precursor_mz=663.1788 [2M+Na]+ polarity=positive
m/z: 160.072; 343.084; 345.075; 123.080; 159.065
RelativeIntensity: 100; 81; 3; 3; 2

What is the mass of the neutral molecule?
320.0943
Determine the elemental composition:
C14H16N4O3S
Q: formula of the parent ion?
C28H32N8NaO6S2+
Best-matching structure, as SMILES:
CC1CN(S(=O)(=O)c2ccc3c(c2)COC3)c2ncnn2C1
MS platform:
Bruker timsTOF Pro 2
Which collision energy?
60 eV
Collision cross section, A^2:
249.6
